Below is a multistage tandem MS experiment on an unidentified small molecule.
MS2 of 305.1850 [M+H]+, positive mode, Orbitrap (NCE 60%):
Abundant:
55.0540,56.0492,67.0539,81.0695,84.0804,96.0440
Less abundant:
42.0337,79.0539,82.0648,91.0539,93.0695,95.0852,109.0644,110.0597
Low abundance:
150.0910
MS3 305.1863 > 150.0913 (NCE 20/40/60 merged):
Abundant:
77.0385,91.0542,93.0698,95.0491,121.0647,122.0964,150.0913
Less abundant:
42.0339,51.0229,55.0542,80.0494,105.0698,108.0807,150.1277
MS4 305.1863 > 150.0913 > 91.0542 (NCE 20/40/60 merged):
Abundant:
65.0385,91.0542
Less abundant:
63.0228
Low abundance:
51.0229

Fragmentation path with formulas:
C17H25N2O3+ -(C8H13NO2)-> C9H12NO+ -(C2H5NO)-> C7H7+
Formula	C17H24N2O3
Smiles	CC(O)(CC(=O)N1CCC(Oc2ccccn2)CC1)C1CC1
